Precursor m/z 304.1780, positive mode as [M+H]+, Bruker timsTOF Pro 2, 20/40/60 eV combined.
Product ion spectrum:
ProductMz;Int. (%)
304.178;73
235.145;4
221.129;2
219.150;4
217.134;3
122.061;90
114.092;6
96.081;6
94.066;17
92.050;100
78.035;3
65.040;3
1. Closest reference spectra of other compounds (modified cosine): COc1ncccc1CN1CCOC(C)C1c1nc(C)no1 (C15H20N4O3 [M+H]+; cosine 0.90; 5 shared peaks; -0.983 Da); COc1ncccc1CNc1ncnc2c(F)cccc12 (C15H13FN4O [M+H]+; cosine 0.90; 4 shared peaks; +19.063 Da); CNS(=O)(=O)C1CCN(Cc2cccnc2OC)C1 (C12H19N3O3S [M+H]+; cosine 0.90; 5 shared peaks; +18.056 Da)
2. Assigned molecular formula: C15H21N5O2
3. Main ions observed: 122.061 C7H8NO+; 94.066 C6H8N+; 92.050 C6H6N+
4. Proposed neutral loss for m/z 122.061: C8H14N4O
5. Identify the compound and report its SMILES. COc1ncccc1CN1CCCC(O)(Cn2ccnn2)C1
